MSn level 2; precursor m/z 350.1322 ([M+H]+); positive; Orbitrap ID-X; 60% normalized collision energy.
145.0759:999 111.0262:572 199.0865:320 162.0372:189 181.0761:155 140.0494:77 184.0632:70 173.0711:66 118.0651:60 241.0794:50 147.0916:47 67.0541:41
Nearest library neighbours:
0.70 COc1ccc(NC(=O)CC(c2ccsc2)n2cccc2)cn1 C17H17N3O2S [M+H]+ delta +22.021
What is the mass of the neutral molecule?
349.1249
Formula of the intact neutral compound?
C20H19N3OS
What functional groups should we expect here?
amide, benzene ring, indole, thiophene
Structural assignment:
Cn1ccc2cc(NC(=O)CC(c3ccsc3)n3cccc3)ccc21
